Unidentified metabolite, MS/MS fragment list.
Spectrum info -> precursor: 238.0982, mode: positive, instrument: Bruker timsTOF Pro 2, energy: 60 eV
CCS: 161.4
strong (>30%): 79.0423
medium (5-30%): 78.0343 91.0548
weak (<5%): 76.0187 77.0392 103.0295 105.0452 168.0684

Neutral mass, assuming [M+H]+: 238.0982 - 1.0073 = 237.0909 Da.
Mass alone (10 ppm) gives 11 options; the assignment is C14H11N3O, error +3.0 ppm, RDBE 11.
Fragment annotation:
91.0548 C7H7+, loss of C7H5N3O
79.0423 C5H5N+, loss of C9H7N2O
78.0343 C5H4N+, loss of C9H8N2O
Substructures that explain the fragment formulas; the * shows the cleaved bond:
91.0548 *c1ccc(C)cc1
79.0423 *c1cccnc1
78.0343 *c1cccnc1
Everything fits 3-[3-(4-methylphenyl)-1,2,4-oxadiazol-5-yl]pyridine, C14H11N3O, SMILES Cc1ccc(-c2noc(-c3cccnc3)n2)cc1.
